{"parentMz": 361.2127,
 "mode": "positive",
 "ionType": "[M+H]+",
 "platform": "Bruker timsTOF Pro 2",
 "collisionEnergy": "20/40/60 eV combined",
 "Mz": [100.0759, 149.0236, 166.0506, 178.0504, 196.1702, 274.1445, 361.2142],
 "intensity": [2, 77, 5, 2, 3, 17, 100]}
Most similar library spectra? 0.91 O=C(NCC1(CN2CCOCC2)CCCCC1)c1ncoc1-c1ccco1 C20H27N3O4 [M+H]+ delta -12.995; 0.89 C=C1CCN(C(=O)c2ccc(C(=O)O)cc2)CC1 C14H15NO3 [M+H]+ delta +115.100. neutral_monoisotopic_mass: 360.2049. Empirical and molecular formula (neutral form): C20H28N2O4. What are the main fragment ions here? 274.1445 C16H20NO3+, 196.1702 C12H22NO+, 166.0506 C8H8NO3+, 149.0236 C8H5O3+. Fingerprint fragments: 100.0759 = methylene-morpholinium. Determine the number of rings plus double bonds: 8. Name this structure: N-({1-[(morpholin-4-yl)methyl]cyclohexyl}methyl)-1,3-dioxaindane-4-carboxamide. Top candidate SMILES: O1CCN(CC2(CNC(=O)c3cccc4c3OCO4)CCCCC2)CC1.
